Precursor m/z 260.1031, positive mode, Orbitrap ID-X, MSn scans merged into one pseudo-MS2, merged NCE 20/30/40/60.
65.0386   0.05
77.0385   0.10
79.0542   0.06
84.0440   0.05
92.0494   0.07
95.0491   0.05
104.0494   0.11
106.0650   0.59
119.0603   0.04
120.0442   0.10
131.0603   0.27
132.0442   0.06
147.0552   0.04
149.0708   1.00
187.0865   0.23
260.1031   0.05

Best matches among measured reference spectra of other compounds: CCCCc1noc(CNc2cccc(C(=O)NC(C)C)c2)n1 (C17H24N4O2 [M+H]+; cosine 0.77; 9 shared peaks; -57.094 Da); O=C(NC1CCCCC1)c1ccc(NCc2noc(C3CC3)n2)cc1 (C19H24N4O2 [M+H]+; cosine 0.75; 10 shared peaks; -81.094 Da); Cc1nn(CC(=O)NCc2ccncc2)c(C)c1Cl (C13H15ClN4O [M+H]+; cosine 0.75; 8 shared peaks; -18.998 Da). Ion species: [M+H]+. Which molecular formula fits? C13H13N3O3. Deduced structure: Nc1ccc2c(c1)C(=O)N(C1CCC(=O)NC1=O)C2.
